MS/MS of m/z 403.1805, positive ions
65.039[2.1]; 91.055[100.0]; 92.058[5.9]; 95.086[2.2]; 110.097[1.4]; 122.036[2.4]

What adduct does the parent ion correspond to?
[M+H]+
Give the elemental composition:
C20H26N4O3S
Annotate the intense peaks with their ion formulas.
91.055 C7H7+
Motif-indicating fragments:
91.055 = benzyl/tropylium
What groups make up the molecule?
sulfone, urea, benzene ring, pyrazole
Deduced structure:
O=C(Nc1cnn(Cc2ccccc2)c1)N1CCS(=O)(=O)C2(CCCCC2)C1
Q: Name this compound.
N-(1-benzyl-1H-pyrazol-4-yl)-1,1-dioxo-1lambda6-thia-4-azaspiro[5.5]undecane-4-carboxamide
MS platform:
Bruker timsTOF Pro 2
Which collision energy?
60 eV
Collision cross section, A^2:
205.7
